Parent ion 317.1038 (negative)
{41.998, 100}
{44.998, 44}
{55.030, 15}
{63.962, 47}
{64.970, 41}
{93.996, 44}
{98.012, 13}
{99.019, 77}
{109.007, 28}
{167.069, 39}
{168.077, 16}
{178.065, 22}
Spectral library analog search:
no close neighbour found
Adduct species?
[M-H]-
Formulas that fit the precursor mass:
C10H18N6O4S (+0.2 ppm), C13H15ClN8 (+0.8 ppm), C9H20ClFN4O5 (+1.4 ppm), C13H22F4S2 (+3.7 ppm); 31 CHNOPSFCl formulas within 5 ppm
From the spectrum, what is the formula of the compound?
C10H18N6O4S
PRECURSOR_FORMULA:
C10H17N6O4S-
What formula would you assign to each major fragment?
178.065 C5H12N3O2S-, 168.077 C7H10N3O2-, 109.007 CH5N2O2S-, 93.996 CH4NO2S-, 64.970 HO2S-, 63.962 O2S-, 41.998 CNO-
Neutral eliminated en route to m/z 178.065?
C5H5N3O2
Structure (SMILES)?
Cn1cnn(CC(=O)N2CCN(S(=O)(=O)NC)CC2)c1=O
Which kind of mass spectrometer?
Orbitrap ID-X
Which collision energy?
NCE 60%
